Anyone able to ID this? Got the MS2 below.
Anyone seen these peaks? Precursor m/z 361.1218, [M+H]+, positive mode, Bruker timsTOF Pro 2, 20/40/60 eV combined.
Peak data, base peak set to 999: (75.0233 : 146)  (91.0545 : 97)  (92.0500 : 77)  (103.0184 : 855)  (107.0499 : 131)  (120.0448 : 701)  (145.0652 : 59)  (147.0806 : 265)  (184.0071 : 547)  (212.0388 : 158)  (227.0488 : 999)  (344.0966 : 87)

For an [M+H]+ ion, the uncharged species has mass 361.1218 - 1.0073 = 360.1145 Da.
Accurate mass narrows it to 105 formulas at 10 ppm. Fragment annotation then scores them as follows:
C16H14F2N6O2 -0.3 ppm, 100%
C18H20N2O4S +0.4 ppm, 100%
C21H17ClN4 +1.0 ppm, 100%
In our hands C18H20N2O4S and C21H17ClN4 covered the product ions equally; we went with C18H20N2O4S (+0.4 ppm, RDBE 10).
Diagnostic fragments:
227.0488 C9H11N2O3S+, loss of C9H10O
212.0388 C9H10NO3S+, loss of C9H11NO
184.0071 C7H6NO3S+, loss of C11H15NO
147.0806 C10H11O+, loss of C8H10N2O3S
120.0448 C7H6NO+, loss of C11H15NO3S
107.0499 C7H7O+, loss of C11H14N2O3S; hydroxybenzyl
103.0184 C7H3O+, loss of C11H18N2O3S
91.0545 C7H7+, loss of C11H14N2O4S; benzyl/tropylium
75.0233 C6H3+, loss of C12H18N2O4S
Pretty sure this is 4-[methyl({[4-(prop-2-en-1-yloxy)phenyl]methyl})sulfamoyl]benzamide, C18H20N2O4S, SMILES C=CCOc1ccc(CN(C)S(=O)(=O)c2ccc(C(N)=O)cc2)cc1.
